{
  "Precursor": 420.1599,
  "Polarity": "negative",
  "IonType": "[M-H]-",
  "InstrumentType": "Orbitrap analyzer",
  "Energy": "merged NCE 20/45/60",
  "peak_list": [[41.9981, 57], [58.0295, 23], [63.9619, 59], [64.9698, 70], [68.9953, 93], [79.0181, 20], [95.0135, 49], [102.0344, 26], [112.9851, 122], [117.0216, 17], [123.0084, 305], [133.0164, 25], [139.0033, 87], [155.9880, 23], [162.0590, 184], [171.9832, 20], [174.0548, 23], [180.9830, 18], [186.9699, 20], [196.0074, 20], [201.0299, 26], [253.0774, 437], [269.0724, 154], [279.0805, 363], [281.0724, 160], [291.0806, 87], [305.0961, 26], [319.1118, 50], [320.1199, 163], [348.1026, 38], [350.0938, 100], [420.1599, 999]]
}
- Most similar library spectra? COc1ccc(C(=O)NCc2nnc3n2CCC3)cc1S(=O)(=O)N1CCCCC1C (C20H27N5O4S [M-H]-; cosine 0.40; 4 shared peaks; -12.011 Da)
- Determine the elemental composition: C20H27N3O5S
- What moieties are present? amide; methoxy; sulfonamide; benzene ring; piperidine
- Inferred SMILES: CCc1noc(NC(C)=O)c1-c1ccc(OC)c(S(=O)(=O)N2CCC(C)CC2)c1
- What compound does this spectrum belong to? N-(3-ETHYL-4-{4-METHOXY-3-[(4-METHYLPIPERIDIN-1-YL)SULFONYL]PHENYL}-1,2-OXAZOL-5-YL)ACETAMIDE
